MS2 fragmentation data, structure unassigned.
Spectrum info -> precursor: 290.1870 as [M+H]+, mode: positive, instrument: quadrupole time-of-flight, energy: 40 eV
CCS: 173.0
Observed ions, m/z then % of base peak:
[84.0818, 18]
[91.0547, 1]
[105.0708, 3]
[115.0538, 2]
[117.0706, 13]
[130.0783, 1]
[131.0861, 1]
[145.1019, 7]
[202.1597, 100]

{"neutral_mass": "289.1790", "fragments": "202.1597 C14H20N+; 145.1019 C11H13+; 117.0706 C9H9+; 84.0818 C5H10N+", "formula": "C16H23N3O2", "rdbe": "7", "groups": "amide; imide; tertiary amine; urea; benzene ring; piperidine", "smiles": "Cc1ccccc1C1CCN(C(C)C(=O)NC(N)=O)CC1"}
